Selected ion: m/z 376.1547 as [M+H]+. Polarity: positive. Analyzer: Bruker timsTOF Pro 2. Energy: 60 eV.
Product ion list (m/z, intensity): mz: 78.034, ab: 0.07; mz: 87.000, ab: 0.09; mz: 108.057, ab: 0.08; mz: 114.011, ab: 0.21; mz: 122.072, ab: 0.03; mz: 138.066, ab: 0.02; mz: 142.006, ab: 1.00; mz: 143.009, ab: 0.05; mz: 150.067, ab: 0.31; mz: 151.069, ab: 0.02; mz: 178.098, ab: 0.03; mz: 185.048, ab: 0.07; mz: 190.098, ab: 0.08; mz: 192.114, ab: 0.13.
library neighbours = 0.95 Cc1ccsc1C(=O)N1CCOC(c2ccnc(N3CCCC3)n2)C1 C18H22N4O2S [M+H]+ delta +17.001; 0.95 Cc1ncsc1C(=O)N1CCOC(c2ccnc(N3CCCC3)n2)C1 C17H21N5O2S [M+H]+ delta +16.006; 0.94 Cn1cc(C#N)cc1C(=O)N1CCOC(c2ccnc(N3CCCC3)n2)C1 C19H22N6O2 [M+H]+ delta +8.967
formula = C18H22ClN5O2
precursor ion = C18H23ClN5O2+
fragments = 190.098 C10H12N3O+; 185.048 C8H10ClN2O+; 150.067 C7H8N3O+; 142.006 C6H5ClNO+; 114.011 C5H5ClN+
smiles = C1(c2ccnc(N3CCCC3)n2)CN(C(=O)c2cc(Cl)cn2C)CCO1
